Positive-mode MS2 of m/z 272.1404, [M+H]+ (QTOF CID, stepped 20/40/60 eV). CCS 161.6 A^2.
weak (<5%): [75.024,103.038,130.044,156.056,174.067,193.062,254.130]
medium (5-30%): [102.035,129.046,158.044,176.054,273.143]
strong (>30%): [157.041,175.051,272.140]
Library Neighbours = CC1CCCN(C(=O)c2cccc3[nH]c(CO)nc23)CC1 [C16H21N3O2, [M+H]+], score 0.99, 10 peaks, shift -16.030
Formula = C15H17N3O2
Fragments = 175.051 C9H7N2O2+; 157.041 C9H5N2O+; 129.046 C8H5N2+
Smiles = O=C(c1cccc2[nH]c(CO)nc12)N1CC2CCC1C2
